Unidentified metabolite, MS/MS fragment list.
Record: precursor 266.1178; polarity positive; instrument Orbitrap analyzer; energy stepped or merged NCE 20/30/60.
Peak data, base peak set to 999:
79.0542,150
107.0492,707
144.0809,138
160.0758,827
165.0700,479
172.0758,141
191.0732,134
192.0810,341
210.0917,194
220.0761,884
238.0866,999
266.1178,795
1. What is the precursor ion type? [M+H]+
2. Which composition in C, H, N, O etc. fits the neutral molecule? C17H15NO2
3. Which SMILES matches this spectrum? CCOc1ccccc1C=C1C(=O)Nc2ccccc21
